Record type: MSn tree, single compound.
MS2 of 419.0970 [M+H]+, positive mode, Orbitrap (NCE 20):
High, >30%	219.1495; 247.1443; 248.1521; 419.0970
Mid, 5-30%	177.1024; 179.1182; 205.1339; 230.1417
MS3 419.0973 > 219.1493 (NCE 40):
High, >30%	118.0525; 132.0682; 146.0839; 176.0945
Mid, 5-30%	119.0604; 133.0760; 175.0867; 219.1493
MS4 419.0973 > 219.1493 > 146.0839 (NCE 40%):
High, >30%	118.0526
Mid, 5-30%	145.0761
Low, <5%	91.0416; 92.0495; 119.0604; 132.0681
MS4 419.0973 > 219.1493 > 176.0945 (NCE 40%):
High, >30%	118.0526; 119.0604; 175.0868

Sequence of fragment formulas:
C20H24BrN2O3+ -(C7H5BrO2)-> C13H19N2O+ -(C4H9O)-> C9H10N2+
C20H24BrN2O3+ -(C7H5BrO2)-> C13H19N2O+ -(C3H7)-> C10H12N2O+
Which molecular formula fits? C20H23BrN2O3. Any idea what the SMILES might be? CC(C)(Oc1ccc(Br)cc1)C(=O)Nc1ccccc1N1CCOCC1. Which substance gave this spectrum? 2-(4-bromophenoxy)-2-methyl-N-(2-morpholin-4-ylphenyl)propanamide.
